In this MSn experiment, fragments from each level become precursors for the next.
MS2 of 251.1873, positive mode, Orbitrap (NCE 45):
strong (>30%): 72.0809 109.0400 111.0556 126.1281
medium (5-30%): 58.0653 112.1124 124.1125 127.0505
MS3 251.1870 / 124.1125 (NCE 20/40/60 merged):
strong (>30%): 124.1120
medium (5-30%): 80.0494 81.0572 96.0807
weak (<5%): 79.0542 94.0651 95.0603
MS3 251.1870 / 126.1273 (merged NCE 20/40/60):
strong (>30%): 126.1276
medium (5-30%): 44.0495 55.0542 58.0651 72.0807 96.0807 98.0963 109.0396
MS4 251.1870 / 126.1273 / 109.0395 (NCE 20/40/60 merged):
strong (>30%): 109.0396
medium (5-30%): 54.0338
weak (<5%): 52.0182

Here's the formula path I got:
C13H23N4O+, minus C5H9N3O gives C8H14N+
C13H23N4O+, minus C5H7N3O gives C8H16N+
Adduct: [M+H]+
Formula: C13H22N4O
Smiles: CCN1CCCC(CNC(=O)c2ccn(C)n2)C1
Name: N-[(1-ethylpiperidin-3-yl)methyl]-1-methyl-1H-pyrazole-3-carboxamide
